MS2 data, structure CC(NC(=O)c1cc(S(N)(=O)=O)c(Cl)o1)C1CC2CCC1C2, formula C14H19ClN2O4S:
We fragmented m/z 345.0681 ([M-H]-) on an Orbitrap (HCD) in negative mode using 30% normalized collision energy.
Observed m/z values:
above 30% of base peak:
230.118
5-30%:
77.965	95.975	143.975	229.134	244.121	245.129	309.091
